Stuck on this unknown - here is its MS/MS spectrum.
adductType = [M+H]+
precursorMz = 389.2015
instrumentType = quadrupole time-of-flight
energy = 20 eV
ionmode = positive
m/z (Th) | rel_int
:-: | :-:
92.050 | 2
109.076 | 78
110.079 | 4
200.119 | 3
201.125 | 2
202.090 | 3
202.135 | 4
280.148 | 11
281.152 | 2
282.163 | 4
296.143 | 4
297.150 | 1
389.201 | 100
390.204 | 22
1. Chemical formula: C20H28N4O2S
2. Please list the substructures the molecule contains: tertiary amine, benzene ring, morpholine, pyrazole
3. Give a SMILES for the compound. Cc1c(CN2CCOC3(CCS(=O)(=Nc4ccccc4)CC3)C2)cnn1C
